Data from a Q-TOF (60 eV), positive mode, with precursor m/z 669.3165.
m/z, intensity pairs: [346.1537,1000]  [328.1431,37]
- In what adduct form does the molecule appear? [2M+Na]+
- Molecular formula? C19H21N3O2
- Label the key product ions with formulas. 346.1537 C19H21N3NaO2+; 328.1431 C19H19N3NaO+
